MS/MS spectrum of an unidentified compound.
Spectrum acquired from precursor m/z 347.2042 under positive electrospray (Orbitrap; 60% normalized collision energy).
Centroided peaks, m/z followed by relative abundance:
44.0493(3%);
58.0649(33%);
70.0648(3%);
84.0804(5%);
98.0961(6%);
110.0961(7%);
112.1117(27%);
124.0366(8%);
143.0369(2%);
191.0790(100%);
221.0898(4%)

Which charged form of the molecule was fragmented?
[M+H]+
Determine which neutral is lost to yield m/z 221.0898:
C7H14N2
Motif-indicating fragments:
84.0804 = tetrahydropyridinium (piperidine type)
Empirical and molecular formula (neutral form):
C16H25F3N4O
How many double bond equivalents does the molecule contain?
5
Groups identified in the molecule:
amide; tertiary amine; piperidine; pyrazole; trifluoromethyl
Can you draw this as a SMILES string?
Cc1nn(CC(F)(F)F)c(C)c1CC(=O)NCC1CCCN(C)C1
